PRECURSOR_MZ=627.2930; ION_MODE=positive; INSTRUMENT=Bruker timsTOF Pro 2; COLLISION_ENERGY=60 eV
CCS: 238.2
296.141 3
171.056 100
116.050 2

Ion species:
[2M+H]+
What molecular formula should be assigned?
C17H19N3O3
The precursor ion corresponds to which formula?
C34H39N6O6+
What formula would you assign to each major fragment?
296.141 C17H18N3O2+; 171.056 C10H7N2O+
Annotated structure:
CC(CN(C(=O)c1ccc(-n2cccn2)cc1)C1CC1)C(=O)O
Q: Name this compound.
3-{N-cyclopropyl-1-[4-(1H-pyrazol-1-yl)phenyl]formamido}-2-methylpropanoic acid
